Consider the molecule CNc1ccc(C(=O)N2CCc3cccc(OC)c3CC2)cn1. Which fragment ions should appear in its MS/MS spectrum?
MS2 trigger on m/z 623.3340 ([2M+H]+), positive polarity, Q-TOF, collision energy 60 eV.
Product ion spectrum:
[135.056,0.65] <C7H7N2O+>
[137.071,0.11] <C7H9N2O+>
[176.108,0.05] <C11H14NO+>
[204.103,0.04] <C12H14NO2+>
[312.171,1.00] <C18H22N3O2+>
